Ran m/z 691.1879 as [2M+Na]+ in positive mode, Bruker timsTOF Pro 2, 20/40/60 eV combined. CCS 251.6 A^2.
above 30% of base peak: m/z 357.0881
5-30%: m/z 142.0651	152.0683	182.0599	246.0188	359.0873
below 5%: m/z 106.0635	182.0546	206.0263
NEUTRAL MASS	334.0987
FORMULA	C16H18N2O4S
PRECURSOR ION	C32H36N4NaO8S2+
FRAGMENTS	357.0881 C16H18N2NaO4S+, 152.0683 C6H11NNaO2+, 142.0651 C10H8N+
SMILES	O=C(O)C1CCCCN1S(=O)(=O)Cc1cccc2cccnc12
